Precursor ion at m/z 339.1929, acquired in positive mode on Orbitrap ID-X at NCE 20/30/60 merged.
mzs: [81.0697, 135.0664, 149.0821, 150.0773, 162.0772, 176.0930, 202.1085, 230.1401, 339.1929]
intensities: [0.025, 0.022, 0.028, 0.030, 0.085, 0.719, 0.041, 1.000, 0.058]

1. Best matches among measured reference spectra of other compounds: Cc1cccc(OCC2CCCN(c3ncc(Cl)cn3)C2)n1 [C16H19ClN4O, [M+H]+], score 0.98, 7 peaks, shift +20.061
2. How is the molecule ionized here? [M+H]+
3. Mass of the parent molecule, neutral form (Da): 338.1855
4. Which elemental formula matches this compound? C18H22N6O
5. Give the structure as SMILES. Cc1cccc(OCC2CCCN(c3ncnc4c3ncn4C)C2)n1
